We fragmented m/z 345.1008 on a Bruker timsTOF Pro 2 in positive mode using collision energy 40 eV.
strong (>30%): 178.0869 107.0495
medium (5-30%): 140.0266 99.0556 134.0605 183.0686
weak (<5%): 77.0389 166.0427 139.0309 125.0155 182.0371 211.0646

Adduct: [M+H]+
Formula: C18H17ClN2O3
Rdbe: 11
Smiles: O=C1NCCN(C(=O)Cc2cccc(O)c2)C1c1ccccc1Cl
